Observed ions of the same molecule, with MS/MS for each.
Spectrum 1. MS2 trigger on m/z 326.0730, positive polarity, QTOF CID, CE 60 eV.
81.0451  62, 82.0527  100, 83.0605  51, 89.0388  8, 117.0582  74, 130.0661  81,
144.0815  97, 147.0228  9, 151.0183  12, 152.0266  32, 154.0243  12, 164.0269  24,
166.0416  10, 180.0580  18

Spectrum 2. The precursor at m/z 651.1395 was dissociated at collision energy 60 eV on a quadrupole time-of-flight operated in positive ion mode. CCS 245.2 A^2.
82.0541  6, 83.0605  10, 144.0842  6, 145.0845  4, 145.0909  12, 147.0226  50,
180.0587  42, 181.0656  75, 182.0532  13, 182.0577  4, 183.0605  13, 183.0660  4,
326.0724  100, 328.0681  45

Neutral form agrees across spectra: 325.0657 from 326.0730 as [M+H]+; 325.0661 from 651.1395 as [2M+H]+.
{"formula": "C14H16ClN3O2S", "fragments": "from the [M+H]+ precursor, 144.0815 C10H10N+; 130.0661 C9H8N+; 117.0582 C8H7N+; 82.0527 C4H6N2+; 81.0451 C4H5N2+", "smiles": "Cn1cc(S(=O)(=O)N2CCCCc3cc(Cl)ccc32)cn1"}
